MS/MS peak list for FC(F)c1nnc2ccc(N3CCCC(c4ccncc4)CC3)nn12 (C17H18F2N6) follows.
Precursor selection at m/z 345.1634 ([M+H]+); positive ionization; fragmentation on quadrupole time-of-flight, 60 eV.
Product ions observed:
80.0503:313 91.0543:251 103.0305:160 104.0504:183 106.0649:327 117.0587:736 118.0638:561 119.0735:241 120.0808:331 123.0357:364 130.0659:999 131.0739:284 132.0823:405 146.0977:347 151.0408:194 178.0545:170
CCS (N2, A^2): 176.0
